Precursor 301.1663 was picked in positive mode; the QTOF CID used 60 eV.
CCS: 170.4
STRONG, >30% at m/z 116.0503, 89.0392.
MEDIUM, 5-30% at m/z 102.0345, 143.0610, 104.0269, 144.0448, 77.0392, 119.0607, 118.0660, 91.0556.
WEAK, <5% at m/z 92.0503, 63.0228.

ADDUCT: [M+H]+
FORMULA: C16H20N4O2
SMILES: O=C(NCCOC1CCCC1)c1ccccc1-n1ccnn1
NAME: N-[2-(cyclopentyloxy)ethyl]-2-(1H-1,2,3-triazol-1-yl)benzamide
